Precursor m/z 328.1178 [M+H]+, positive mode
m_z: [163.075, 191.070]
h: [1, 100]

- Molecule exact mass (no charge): 327.1107
- Top-ranked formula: C18H17NO5
- Precursor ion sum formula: C18H18NO5+
- For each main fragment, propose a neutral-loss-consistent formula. 191.070 C11H11O3+
- Translate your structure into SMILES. COc1ccc(C=CC(=O)Nc2ccccc2C(=O)O)cc1OC
- State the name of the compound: tranilast
- Instrument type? Orbitrap ID-X
- Energy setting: 20% (normalized)
